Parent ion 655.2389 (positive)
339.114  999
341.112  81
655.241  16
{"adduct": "[2M+Na]+", "formula": "C17H20N2O2S", "instrument": "Bruker timsTOF Pro 2", "collision_energy": "20 eV", "ccs": "256.0"}
